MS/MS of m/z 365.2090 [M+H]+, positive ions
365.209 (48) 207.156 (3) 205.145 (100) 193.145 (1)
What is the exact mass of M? 364.2012
Formulas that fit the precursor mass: C20H24N6O (+1.5 ppm), C12H25F5N6O (+2.0 ppm), C9H27ClF2N10O (-2.4 ppm), C19H31F3OS (-8.4 ppm); 43 CHNOPSFCl formulas within 10 ppm
Which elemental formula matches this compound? C20H24N6O
Exercise: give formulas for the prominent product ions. 205.145 C11H17N4+
Q: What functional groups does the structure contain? tertiary amine, benzene ring, piperidine
Which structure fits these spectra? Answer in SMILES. c1ccc(-c2noc(CCN3CCCC(c4n[nH]c(C5CC5)n4)C3)n2)cc1
Instrument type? Bruker timsTOF Pro 2
Collision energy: 20 eV
CCS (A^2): 183.3
